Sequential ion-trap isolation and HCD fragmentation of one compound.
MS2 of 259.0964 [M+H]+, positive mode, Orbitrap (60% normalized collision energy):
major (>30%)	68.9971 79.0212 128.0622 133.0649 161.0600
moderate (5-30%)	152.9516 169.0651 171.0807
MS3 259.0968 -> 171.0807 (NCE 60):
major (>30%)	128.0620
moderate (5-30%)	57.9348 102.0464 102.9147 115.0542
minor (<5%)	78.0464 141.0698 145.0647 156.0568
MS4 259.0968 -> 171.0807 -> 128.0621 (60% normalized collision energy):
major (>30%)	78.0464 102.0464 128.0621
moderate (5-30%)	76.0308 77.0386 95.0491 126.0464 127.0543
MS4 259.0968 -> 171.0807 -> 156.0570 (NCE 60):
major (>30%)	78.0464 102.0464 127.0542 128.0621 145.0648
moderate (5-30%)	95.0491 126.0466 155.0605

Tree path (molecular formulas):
C15H15O4+ -(C3H4O3)-> C12H11O+ -(C2H3O)-> C10H8+
C15H15O4+ -(C3H4O3)-> C12H11O+ -(CH3)-> C11H8O+
{"formula": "C15H14O4", "smiles": "C(=Cc1ccc(OC)cc1)c1cc(OC)cc(=O)o1", "name": "Yangonin"}
